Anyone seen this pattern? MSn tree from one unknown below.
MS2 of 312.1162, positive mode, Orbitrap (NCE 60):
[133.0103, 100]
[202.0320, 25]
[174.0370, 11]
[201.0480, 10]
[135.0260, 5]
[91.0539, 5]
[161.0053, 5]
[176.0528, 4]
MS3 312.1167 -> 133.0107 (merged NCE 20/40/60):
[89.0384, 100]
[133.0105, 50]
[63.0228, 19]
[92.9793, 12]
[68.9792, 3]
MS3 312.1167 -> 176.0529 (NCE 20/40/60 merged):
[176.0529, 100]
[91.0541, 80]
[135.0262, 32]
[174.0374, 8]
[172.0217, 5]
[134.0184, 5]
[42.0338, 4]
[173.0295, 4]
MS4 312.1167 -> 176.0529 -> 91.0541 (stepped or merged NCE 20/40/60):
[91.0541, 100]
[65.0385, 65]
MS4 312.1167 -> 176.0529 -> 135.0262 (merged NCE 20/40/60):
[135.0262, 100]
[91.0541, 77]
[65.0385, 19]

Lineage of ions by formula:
C17H18N3OS+ -(C7H8N2O)-> C10H10NS+ -(C2H3N)-> C8H7S+
ADDUCT: [M+H]+
FORMULA: C17H17N3OS
SMILES: Cc1nc(-c2ccccc2)c(C(=O)NCCn2cccc2)s1
